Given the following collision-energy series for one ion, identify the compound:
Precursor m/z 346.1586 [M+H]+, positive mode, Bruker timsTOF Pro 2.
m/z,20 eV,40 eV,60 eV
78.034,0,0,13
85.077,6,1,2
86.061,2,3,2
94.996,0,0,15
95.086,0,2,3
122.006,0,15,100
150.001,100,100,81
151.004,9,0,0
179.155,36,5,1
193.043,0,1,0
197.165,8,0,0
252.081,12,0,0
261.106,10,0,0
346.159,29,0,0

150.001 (C7H4NOS+) rules the low-energy spectrum, and 122.006 (C6H4NS+) rules the high-energy one.
FORMULA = C18H23N3O2S
SMILES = CC(=O)N1CCN(C(=O)c2cc3[nH]ccc3s2)CC12CCCCC2
